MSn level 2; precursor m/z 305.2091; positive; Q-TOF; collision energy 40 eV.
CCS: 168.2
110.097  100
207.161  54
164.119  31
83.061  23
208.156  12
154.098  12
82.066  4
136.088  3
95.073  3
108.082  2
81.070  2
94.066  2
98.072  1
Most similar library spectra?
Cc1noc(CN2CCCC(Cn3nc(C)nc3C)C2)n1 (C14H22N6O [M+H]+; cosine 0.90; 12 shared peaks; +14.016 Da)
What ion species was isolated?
[M+H]+
Elemental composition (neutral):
C15H24N6O
Annotated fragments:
207.161 C11H19N4+, 164.119 C9H14N3+, 154.098 C7H12N3O+, 110.097 C7H12N+, 83.061 C4H7N2+
Tentative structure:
CCc1noc(CN2CCCC(Cn3nc(C)nc3C)C2)n1
